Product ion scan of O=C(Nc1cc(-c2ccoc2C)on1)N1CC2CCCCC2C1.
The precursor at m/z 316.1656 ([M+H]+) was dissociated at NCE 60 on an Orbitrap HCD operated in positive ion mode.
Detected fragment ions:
	55.0540 (12%)
	67.0540 (100%)
	81.0696 (17%)
	95.0852 (22%)
	107.0488 (13%)
	107.0852 (9%)
	109.0281 (37%)
	109.1009 (48%)
